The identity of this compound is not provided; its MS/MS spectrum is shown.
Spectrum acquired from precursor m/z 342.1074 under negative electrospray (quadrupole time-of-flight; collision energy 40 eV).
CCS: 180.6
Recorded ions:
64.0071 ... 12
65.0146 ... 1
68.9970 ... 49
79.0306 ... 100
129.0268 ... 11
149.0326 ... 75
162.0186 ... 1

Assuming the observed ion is [M-H]-, M is 342.1074 + 1.0073 = 343.1147 Da.
Note: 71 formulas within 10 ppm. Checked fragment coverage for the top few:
C15H16F3N3O3 +0.9 ppm, 100%
C13H18F5N3S +1.5 ppm, 100%
C13H13N9O3 +1.6 ppm, 100%
C10H14FN9O4 -1.8 ppm, 100%
C12H17F4N3O4 -2.5 ppm, 100%
C15H16F3N3O3 and C13H13N9O3 explain the fragments about equally well. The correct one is C15H16F3N3O3 (+0.9 ppm, RDBE 8).
Fragment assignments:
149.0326 C5H4F3N2-, loss of C10H11NO3
129.0268 C5H3F2N2-, loss of C10H12FNO3
79.0306 C4H3N2-, loss of C11H12F3NO3
Annotated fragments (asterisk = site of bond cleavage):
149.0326 *c1cc(C(F)(F)F)nn1C
79.0306 *c1cc(*)n(C)n1
Thus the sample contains N-[(2,4-dimethoxyphenyl)methyl]-1-methyl-3-(trifluoromethyl)-1H-pyrazole-5-carboxamide (C15H16F3N3O3), drawn as COc1ccc(CNC(=O)c2cc(C(F)(F)F)nn2C)c(OC)c1.
